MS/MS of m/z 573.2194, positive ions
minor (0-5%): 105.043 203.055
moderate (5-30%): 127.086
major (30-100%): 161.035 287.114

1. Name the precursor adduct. [2M+H]+
2. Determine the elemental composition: C14H14N4O3
3. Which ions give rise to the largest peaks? 287.114 C14H15N4O3+, 127.086 C6H11N2O+
4. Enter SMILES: O=c1[nH]c2cccc(-c3nc(C4CCCOC4)no3)c2[nH]1
5. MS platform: Bruker timsTOF Pro 2
6. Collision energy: 20/40/60 eV combined
7. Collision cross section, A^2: 218.6
